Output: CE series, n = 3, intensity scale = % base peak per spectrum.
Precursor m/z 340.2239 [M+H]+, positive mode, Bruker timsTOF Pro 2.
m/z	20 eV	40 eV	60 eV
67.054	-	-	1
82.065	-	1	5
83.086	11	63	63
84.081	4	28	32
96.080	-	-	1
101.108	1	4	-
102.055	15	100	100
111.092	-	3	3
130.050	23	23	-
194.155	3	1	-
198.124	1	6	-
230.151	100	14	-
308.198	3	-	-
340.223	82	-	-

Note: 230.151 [C10H20N3O3+] is the top peak at low CE, replaced by 102.055 [C4H8NO2+] once the energy is high.
{"fragments": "230.151 C10H20N3O3+, 130.050 C5H8NO3+, 102.055 C4H8NO2+, 84.081 C5H10N+, 83.086 C6H11+", "formula": "C17H29N3O4", "smiles": "COC(=O)N(C)CC(=O)NC1CCN(C(=O)C2CCCCC2)CC1", "name": "methyl N-{[(1-cyclohexanecarbonylpiperidin-4-yl)carbamoyl]methyl}-N-methylcarbamate"}
